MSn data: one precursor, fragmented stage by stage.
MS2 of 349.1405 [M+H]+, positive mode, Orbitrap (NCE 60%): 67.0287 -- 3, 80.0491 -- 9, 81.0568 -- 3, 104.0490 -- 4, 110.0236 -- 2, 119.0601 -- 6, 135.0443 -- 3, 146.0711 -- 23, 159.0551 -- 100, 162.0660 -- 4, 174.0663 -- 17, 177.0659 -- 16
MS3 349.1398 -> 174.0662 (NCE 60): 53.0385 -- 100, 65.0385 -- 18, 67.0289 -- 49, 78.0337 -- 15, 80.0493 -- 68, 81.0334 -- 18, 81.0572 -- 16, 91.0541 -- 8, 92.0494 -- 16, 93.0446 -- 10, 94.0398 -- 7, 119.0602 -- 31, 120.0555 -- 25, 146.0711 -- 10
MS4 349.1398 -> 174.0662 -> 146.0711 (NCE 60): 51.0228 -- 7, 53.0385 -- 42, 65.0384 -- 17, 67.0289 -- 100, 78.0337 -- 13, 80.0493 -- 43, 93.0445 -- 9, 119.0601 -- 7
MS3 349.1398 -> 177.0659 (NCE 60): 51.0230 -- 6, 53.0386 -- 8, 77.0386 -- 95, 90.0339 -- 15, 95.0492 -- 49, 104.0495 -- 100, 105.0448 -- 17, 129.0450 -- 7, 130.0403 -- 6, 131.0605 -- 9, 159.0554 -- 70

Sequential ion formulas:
C18H17N6O2+ -(C9H9N3O)-> C9H8N3O+ -(CO)-> C8H8N3+
FORMULA	C18H16N6O2
SMILES	Cn1nc(C(=O)N2CCc3nc4cc[nH]n4c(=O)c3C2)c2ccccc21
